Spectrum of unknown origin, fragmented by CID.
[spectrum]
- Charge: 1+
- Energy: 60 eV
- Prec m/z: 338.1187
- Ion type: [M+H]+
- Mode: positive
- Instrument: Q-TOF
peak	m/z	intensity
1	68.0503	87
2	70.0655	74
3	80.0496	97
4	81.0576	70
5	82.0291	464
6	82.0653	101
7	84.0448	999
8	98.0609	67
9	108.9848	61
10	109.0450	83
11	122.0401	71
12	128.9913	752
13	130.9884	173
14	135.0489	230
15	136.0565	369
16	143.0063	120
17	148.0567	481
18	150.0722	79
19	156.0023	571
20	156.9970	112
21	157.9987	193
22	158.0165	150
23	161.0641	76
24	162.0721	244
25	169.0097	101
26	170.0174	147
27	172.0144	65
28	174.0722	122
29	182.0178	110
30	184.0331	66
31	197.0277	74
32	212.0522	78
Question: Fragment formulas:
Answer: 162.0721 C10H9FN+, 156.0023 C7H4ClFN+, 148.0567 C9H7FN+, 136.0565 C8H7FN+, 135.0489 C8H6FN+, 128.9913 C6H3ClF+, 84.0448 C4H6NO+, 82.0291 C4H4NO+
Question: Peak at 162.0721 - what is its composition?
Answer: C10H9FN+
Question: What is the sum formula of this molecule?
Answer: C15H17ClFN5O
Question: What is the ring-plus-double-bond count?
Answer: 9
Question: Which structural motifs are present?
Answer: amide, aniline nitrogen, benzene ring, piperazine, aryl fluoride, aryl chloride
Question: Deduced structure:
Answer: c1c(N2CCN(C(=O)c3cn(C)nn3)C(C)C2)ccc(Cl)c1F
